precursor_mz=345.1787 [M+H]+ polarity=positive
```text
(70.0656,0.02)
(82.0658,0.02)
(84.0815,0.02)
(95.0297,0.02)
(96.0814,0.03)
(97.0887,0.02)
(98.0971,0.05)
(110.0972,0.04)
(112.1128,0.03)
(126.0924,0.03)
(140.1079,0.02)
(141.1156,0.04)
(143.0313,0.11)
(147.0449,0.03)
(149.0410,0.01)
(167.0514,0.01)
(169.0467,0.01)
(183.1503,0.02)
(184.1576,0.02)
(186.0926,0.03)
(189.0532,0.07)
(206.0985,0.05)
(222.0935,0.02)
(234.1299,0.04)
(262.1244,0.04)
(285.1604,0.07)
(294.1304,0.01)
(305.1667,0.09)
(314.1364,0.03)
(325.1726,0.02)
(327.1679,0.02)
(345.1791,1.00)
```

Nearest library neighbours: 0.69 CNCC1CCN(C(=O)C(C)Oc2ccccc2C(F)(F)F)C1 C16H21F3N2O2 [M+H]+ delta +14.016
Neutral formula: C17H23F3N2O2
What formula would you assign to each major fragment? 305.1667 C17H22FN2O2+; 285.1604 C17H21N2O2+; 189.0532 C9H8F3O+; 141.1156 C8H15NO+; 98.0971 C6H12N+
Which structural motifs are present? amide; secondary amine; benzene ring; piperidine; trifluoromethyl
Identity: 1-{3-[(methylamino)methyl]piperidin-1-yl}-2-[2-(trifluoromethyl)phenoxy]propan-1-one
Best-matching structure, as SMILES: CNCC1CCCN(C(=O)C(C)Oc2ccccc2C(F)(F)F)C1
Instrument: Bruker timsTOF Pro 2
CE: 20/40/60 eV combined
Collision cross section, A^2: 172.2
